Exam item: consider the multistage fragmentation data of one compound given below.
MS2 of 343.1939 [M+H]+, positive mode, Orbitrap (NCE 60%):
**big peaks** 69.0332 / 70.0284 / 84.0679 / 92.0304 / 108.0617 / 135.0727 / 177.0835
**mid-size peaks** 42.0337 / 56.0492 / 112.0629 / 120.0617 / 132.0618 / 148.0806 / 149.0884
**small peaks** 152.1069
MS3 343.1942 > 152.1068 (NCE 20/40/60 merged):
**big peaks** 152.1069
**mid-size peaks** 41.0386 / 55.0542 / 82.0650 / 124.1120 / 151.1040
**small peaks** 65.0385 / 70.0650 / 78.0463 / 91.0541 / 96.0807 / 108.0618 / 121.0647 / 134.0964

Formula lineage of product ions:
C16H25F2N4O2+ -(C7H11F2N3O)-> C9H14NO+
Formula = C16H24F2N4O2
Smiles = CCn1nccc1C1OCCC1C(=O)N1CCN(CC(F)F)CC1
